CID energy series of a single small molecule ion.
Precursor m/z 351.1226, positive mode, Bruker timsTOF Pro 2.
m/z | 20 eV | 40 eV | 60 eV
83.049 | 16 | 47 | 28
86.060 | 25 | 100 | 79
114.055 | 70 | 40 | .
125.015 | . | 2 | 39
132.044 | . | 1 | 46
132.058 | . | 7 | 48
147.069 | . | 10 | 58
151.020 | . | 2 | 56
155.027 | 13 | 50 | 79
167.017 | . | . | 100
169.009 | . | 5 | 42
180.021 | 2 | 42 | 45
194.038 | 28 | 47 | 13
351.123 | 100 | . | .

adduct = [M+H]+
formula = C16H19ClN4O3
smiles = O=C(Cn1cc(-c2ccc(Cl)c(OC)c2)nn1)NC1CCOCC1
name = 2-[4-(4-chloro-3-methoxyphenyl)-1H-1,2,3-triazol-1-yl]-N-(oxan-4-yl)acetamide
